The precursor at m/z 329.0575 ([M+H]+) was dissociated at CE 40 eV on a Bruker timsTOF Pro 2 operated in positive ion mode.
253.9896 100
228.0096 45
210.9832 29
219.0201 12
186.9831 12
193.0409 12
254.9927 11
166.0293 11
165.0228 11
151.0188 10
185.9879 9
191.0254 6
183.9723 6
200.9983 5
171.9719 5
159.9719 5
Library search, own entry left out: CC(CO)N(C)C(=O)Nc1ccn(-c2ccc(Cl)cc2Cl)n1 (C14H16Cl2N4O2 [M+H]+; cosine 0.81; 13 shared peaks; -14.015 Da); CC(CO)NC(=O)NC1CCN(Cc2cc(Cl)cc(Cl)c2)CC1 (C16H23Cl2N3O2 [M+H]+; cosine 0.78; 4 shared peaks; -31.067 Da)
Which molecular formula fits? C13H14Cl2N4O2
Interpreted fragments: 253.9896 C10H6Cl2N3O+; 228.0096 C9H8Cl2N3+; 210.9832 C9H5Cl2N2+
State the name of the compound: 1-[1-(2,4-dichlorophenyl)-1H-pyrazol-3-yl]-3-(3-hydroxypropyl)urea
In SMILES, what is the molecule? O=C(NCCCO)Nc1ccn(-c2ccc(Cl)cc2Cl)n1
